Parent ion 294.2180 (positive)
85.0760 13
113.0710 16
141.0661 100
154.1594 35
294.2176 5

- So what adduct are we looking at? [M+H]+
- Which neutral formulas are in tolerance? C9H27N9S (-1.0 ppm), C16H27N3O2 (+1.4 ppm), C11H28ClN7 (+4.3 ppm), C14H32NO3P (-4.3 ppm), C15H32ClNO2 (-4.9 ppm); 8 CHNOPSFCl formulas within 10 ppm
- Composition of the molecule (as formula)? C16H27N3O2
- Top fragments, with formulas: 154.1594 C10H20N+; 141.0661 C6H9N2O2+; 113.0710 C5H9N2O+
- Which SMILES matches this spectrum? O=C(CN1CCNCC1=O)N1CCC(C2CCCC2)CC1
- Instrument: Bruker timsTOF Pro 2
- CE: 20 eV
- Collision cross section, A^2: 175.2
